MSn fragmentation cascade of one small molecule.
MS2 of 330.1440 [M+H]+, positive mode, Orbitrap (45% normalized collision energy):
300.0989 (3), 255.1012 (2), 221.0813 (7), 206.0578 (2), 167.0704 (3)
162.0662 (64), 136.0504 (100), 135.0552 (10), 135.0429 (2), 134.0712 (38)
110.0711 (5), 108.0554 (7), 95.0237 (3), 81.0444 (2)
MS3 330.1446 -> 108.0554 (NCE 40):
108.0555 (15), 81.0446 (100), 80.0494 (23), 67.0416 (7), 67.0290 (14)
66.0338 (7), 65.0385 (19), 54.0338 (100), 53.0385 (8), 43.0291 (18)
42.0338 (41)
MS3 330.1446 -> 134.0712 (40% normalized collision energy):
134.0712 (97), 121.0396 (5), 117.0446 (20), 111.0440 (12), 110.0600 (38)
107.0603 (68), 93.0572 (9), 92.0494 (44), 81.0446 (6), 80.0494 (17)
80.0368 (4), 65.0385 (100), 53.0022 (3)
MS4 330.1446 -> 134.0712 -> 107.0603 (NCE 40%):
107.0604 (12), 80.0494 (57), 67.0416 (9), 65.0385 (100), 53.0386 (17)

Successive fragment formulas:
C17H20N3O4+ -(C12H14O4)-> C5H6N3+
C17H20N3O4+ -(C10H12O4)-> C7H8N3+ -(CHN)-> C6H7N2+
1. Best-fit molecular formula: C17H19N3O4
2. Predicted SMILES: COc1cc(C2CC(=O)c3cnc(N)nc3C2)cc(OC)c1OC
